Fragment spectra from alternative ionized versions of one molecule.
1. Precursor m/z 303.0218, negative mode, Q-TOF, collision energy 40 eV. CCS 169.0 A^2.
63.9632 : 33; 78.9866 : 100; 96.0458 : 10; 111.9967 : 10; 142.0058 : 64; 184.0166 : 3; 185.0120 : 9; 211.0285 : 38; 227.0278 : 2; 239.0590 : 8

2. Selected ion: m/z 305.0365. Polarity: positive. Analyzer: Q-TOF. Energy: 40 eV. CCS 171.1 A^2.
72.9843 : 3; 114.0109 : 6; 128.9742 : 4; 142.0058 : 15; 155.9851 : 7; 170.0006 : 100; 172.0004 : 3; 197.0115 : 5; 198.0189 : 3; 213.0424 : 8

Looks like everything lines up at 304.0291 from 303.0218 as [M-H]-, 304.0292 from 305.0365 as [M+H]+ neutral.
{"formula": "C11H13ClN2O4S", "fragments": "from the [M-H]- precursor, 211.0285 C9H8ClN2O2-, 142.0058 C6H5ClNO-, 111.9967 C5H3ClN-, 78.9866 CH3O2S-, 63.9632 O2S-", "smiles": "COc1ncc(C(=O)NC2CCS(=O)(=O)C2)cc1Cl"}
